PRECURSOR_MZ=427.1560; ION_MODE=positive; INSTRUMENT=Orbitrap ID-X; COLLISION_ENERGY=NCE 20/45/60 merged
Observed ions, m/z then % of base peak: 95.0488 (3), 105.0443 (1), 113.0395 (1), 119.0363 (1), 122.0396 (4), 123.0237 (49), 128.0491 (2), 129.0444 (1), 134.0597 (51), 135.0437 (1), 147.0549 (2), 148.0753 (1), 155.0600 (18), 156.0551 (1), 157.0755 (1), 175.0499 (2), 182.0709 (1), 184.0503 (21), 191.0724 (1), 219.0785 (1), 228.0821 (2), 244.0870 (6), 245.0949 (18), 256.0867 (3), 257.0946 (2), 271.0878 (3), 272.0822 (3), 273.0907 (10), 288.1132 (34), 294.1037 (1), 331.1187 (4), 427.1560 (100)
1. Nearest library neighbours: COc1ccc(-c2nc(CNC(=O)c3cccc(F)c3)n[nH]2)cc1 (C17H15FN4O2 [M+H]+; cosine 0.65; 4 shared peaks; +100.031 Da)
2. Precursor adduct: [M+H]+
3. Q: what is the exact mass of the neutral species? 426.1492
4. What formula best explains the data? C25H19FN4O2
5. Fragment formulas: 331.1187 C19H15N4O2+, 288.1132 C18H14N3O+, 244.0870 C16H10N3+, 184.0503 C10H6N3O+, 155.0600 C10H7N2+, 134.0597 C8H8NO+, 123.0237 C7H4FO+, 122.0396 C7H5FN+
6. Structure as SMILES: c1cc(OC)ccc1C1=NN(C(=O)c2ccccc2F)C(c2ccc3nccnc3c2)C1
